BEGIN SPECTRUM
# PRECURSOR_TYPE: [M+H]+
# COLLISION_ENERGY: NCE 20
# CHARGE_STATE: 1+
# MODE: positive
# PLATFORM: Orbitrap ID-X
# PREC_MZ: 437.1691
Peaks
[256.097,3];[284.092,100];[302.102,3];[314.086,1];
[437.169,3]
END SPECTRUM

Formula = C24H24N2O6
Fragments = 284.092 C16H14NO4+; 256.097 C15H14NO3+
Class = Benzenoids > Benzene and substituted derivatives
Smiles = COc1ccc(OC)c(NC(=O)c2ccc(C(=O)Nc3cc(OC)ccc3OC)cc2)c1
Name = N,N'-bis(2,5-dimethoxyphenyl)terephthalamide
